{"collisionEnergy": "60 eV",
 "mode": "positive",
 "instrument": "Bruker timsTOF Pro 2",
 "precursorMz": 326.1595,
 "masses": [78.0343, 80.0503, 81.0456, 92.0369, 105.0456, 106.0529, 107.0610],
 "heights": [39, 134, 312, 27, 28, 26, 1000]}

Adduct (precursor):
[M+H]+
Chemical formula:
C15H18F3N5
SMILES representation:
FC(F)(F)c1ccn(C2CCCN(Cc3cnn(C=C)c3)C2)n1
Compound:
1-[(1-ethenyl-1H-pyrazol-4-yl)methyl]-3-[3-(trifluoromethyl)-1H-pyrazol-1-yl]piperidine
